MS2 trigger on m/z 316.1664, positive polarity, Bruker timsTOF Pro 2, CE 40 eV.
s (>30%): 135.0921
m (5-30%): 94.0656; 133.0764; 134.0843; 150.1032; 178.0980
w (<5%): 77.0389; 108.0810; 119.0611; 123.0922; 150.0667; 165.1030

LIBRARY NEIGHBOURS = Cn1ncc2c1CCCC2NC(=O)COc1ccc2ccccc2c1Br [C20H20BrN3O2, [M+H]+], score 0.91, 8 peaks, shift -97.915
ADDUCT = [M+H]+
FORMULA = C17H21N3O3
FRAGMENTS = 150.1032 C8H12N3+, 135.0921 C8H11N2+, 134.0843 C8H10N2+, 133.0764 C8H9N2+, 94.0656 C6H8N+
SMILES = COc1ccc(OCC(=O)NC2CCCc3c2cnn3C)cc1
